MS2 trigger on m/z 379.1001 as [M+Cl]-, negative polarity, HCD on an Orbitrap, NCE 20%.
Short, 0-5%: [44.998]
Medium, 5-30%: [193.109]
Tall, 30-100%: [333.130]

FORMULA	C17H20N4O2S
PRECURSOR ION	C17H20ClN4O2S-
GROUPS	amide; thioether; pyridine; furan; pyrazole
SMILES	CSCCNC(=O)c1cc(-c2ccco2)nc2c1cnn2C(C)C
